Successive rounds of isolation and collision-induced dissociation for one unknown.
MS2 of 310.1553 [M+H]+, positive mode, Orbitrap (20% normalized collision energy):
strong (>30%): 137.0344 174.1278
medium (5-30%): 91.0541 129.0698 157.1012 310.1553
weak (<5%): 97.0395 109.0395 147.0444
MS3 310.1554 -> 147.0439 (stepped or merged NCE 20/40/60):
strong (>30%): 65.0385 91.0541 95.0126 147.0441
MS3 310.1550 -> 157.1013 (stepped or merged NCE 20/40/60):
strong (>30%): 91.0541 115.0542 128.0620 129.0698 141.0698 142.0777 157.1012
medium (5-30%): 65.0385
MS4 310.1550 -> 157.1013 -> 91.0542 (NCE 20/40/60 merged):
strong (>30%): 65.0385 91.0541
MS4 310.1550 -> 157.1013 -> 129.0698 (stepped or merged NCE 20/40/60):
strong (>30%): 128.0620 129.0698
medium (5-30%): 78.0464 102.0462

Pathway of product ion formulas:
C18H20N3O2+ -(C6H7N3O2)-> C12H13+ -(C5H6)-> C7H7+
C18H20N3O2+ -(C6H7N3O2)-> C12H13+ -(C2H4)-> C10H9+
Provide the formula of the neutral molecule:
C18H19N3O2
Structural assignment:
O=C(Cn1ncccc1=O)N1CC2(CC(c3ccccc3)C2)C1
Common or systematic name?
2-(2-oxo-2-{6-phenyl-2-azaspiro[3.3]heptan-2-yl}ethyl)-2,3-dihydropyridazin-3-one
